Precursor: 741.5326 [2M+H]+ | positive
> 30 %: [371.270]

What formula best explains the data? C23H34N2O2. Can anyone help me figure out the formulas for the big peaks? 371.270 C23H35N2O2+. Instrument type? Bruker timsTOF Pro 2. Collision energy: 20 eV. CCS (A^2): 286.7.
